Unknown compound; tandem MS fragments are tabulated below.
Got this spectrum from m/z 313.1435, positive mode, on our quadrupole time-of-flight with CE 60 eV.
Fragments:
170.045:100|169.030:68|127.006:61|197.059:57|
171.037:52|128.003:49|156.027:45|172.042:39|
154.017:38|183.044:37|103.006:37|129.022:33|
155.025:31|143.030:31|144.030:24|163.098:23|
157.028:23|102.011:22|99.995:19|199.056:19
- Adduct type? [M+H]+
- Composition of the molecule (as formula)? C14H21ClN4O2
- What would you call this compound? 4-[5-chloro-4-(3-methylmorpholin-4-yl)pyrimidin-2-yl]-3-methylmorpholine
- Structural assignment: CC1COCCN1c1ncc(Cl)c(N2CCOCC2C)n1
